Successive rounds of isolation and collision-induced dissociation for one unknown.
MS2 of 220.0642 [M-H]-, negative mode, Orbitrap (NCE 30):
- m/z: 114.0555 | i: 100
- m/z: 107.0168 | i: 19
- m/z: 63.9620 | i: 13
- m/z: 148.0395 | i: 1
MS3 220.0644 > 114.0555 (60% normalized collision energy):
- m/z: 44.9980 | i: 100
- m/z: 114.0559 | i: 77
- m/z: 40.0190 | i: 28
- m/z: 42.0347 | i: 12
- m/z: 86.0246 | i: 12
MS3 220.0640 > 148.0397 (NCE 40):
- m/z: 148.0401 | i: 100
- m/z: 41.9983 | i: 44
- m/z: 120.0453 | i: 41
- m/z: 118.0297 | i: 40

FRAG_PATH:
C8H14NO4S- -(C3H6O2S)-> C5H8NO2-
FORMULA: C8H15NO4S
SMILES: CCCS(=O)(=O)N1CCCC1C(=O)O
